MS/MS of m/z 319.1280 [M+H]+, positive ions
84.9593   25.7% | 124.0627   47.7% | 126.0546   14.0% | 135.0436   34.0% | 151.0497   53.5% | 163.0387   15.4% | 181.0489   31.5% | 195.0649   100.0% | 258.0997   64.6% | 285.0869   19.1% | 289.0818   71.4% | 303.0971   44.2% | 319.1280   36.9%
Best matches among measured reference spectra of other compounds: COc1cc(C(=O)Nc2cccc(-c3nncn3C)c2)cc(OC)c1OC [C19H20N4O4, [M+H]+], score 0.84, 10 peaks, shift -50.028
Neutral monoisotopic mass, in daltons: 318.1216
Elemental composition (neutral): C16H18N2O5
Formula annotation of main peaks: 289.0818 C14H13N2O5+, 258.0997 C14H14N2O3+, 195.0649 C10H11O4+
Fingerprint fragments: 135.0436 = methylenedioxybenzyl or methoxybenzoyl
What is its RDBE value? 9
Give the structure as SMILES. COc1ccc(NC(=O)c2cc(OC)c(OC)c(OC)c2)cn1
Instrument: Orbitrap ID-X
Collision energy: NCE 45%
